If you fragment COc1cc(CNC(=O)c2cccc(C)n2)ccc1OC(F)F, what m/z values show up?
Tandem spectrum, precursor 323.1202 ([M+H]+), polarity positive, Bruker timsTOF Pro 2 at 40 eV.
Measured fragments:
>30%: 137.0606
5-30%: 187.0573 [C9H9F2O2+]
<5%: 122.0371
Ion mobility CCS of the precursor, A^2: 181.8
